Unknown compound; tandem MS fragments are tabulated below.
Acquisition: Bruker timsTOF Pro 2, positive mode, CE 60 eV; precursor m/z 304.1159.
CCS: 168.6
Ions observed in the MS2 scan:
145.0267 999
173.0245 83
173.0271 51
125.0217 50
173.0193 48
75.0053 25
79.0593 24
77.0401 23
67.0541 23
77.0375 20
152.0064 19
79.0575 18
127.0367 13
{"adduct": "[M+H]+", "formula": "C14H16F3NO3", "smiles": "O=C(NCC1(O)CCOCC1)c1ccc(C(F)(F)F)cc1"}
